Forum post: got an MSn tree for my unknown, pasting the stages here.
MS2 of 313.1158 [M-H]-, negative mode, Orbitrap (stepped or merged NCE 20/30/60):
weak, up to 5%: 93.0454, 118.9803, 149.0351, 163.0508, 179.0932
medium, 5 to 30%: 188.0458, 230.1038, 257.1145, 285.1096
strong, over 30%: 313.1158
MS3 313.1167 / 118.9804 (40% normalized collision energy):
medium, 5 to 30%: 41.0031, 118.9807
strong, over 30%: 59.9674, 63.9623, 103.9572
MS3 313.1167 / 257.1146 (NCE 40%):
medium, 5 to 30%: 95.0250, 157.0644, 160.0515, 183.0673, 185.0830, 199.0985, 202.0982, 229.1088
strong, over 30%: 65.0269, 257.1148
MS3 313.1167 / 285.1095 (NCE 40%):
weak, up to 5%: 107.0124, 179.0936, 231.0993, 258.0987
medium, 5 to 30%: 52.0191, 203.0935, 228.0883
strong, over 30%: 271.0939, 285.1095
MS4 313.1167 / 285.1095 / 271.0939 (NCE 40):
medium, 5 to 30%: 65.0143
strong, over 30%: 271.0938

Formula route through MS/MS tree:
C13H13N8O2-, minus CN2O gives C12H13N6O-
C13H13N8O2-, minus N2 gives C13H13N6O2-, minus CH2 gives C12H11N6O2-
1. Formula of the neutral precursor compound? C13H14N8O2
2. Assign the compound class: Amines
3. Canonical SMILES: O=c1c(-n2ccnn2)c[nH]n1-c1cc(N2CCOCC2)ncn1
4. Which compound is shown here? Molidustat
